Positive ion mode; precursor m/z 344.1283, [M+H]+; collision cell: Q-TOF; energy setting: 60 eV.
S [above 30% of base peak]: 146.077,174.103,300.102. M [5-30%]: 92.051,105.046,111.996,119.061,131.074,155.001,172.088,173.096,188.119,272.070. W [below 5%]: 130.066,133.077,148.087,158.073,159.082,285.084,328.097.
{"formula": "C17H18ClN5O", "smiles": "Cc1nn(C)c2nc(C(C)C)cc(C(=O)Nc3ccc(Cl)cn3)c12"}
